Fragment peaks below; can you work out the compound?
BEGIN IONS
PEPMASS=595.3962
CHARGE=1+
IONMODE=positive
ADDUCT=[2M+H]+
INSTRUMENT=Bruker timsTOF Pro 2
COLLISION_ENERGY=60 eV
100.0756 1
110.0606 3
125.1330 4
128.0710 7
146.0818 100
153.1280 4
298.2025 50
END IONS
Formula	C16H27NO4
Groups	carboxylic acid, amide, alcohol, piperidine
Smiles	C1CC(O)(C(=O)O)CCN1C(=O)CC1CCC(C)(C)CC1
Name	1-[2-(4,4-dimethylcyclohexyl)acetyl]-4-hydroxypiperidine-4-carboxylic acid
